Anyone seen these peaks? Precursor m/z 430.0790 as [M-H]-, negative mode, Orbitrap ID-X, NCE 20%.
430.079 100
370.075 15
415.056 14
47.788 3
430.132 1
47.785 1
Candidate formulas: C17H18FNO11 (-0.3 ppm), C21H19ClFN3O2S (-1.8 ppm), C15H18ClF4N3O5 (-1.9 ppm), C15H21Cl2F6NO2 (+2.1 ppm); 132 CHNOPSFCl formulas within 5 ppm. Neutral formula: C21H19ClFN3O2S. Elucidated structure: COc1ccc(Nc2c(C(=O)N3CCSCC3)cnc3ccc(F)cc23)cc1Cl.
